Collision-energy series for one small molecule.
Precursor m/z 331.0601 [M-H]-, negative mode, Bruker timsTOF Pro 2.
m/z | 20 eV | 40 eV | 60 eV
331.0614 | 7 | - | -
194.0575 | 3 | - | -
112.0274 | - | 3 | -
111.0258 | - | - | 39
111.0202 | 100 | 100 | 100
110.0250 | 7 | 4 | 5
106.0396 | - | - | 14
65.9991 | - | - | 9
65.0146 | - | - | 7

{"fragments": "111.0202 C4H3N2O2-", "formula": "C15H13ClN4O3", "smiles": "Cc1cc(C(=O)NC(C)c2nc(-c3ccc(Cl)cc3)no2)on1"}
